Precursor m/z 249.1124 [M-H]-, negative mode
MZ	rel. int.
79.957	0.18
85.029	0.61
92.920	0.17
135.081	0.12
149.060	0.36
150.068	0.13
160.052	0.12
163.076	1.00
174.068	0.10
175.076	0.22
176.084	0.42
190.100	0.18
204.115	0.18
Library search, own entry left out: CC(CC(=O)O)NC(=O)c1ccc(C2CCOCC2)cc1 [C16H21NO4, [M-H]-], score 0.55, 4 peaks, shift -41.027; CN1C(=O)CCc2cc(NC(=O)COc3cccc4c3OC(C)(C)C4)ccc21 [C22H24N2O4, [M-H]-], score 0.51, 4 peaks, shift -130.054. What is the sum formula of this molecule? C14H18O4. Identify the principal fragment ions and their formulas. 204.115 C13H16O2-; 190.100 C12H14O2-; 176.084 C11H12O2-; 175.076 C11H11O2-; 163.076 C10H11O2-; 150.068 C9H10O2-; 149.060 C9H9O2-; 85.029 C4H5O2-. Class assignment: Benzopyrans / 1-benzopyrans. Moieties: carboxylic acid, phenol, benzene ring. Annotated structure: Cc1c(C)c2c(c(C)c1O)CCC(C)(C(=O)O)O2. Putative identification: Trolox. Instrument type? Orbitrap ID-X. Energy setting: NCE 60%.
